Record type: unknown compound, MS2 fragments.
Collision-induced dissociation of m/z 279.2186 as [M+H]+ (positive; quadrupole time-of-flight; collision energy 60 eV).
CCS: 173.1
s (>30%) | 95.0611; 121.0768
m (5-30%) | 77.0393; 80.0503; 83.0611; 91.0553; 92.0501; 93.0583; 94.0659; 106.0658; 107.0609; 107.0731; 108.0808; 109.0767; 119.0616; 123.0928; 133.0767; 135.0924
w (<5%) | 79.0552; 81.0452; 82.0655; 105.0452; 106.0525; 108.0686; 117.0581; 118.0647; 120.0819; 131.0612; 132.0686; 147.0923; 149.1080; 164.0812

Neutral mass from [M+H]+: 279.2186 - 1.0073 = 278.2113 Da.
Neutral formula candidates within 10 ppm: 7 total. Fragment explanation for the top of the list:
C12H27FN4O2 -1.7 ppm, 10%
C15H26N4O +2.4 ppm, 98%
C8H23FN10 +7.9 ppm, 14%
best_formula=C15H26N4O ppm_error=+2.4 rdbe=5
Can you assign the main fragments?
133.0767 C8H9N2+, loss of C7H18N2O
123.0928 C7H11N2+, loss of C8H16N2O
121.0768 C7H9N2+, loss of C8H18N2O
109.0767 C6H9N2+, loss of C9H18N2O
95.0611 C5H7N2+, loss of C10H20N2O
Fragmentation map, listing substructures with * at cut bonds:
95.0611 *C(*)c1ccnn1C
Answer: C15H26N4O, c1cc(C2CCN(C(=O)N(CC)C(C)C)CC2)n(C)n1
